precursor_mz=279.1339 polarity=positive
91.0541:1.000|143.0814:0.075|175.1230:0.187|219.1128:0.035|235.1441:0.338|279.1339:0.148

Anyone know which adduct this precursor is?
[M+H]+
Mass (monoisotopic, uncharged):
278.1267
Formula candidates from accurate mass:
C14H18N2O4 (-0.1 ppm), C9H19ClN6O2 (+3.0 ppm), C7H15F5N6 (-4.4 ppm), C15H14N6 (-4.9 ppm); 10 CHNOPSFCl formulas within 5 ppm
From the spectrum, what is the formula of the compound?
C14H18N2O4
Formula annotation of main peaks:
235.1441 C13H19N2O2+; 219.1128 C12H15N2O2+; 175.1230 C11H15N2+; 143.0814 C6H11N2O2+; 91.0541 C7H7+
Are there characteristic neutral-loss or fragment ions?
91.0541 = benzyl/tropylium
2D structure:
c1ccccc1COC(=O)N1CCNCC1C(=O)OC
Instrument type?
Orbitrap ID-X
CE:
NCE 15%
